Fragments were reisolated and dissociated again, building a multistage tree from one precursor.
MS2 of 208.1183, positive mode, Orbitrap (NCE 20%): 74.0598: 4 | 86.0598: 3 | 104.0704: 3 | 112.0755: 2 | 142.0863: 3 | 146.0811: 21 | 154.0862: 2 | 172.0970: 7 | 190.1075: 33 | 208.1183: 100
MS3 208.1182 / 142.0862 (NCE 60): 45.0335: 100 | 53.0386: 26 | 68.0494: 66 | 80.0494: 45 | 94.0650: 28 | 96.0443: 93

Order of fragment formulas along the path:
C8H18NO5+, minus CH6O3 gives C7H12NO2+
ADDUCT: [M+H]+
FORMULA: C8H17NO5
CLASS: Piperidines
SMILES: OCCN1CC(O)C(O)C(O)C1CO
NAME: Miglitol
REPORTED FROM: Hintonia latiflora
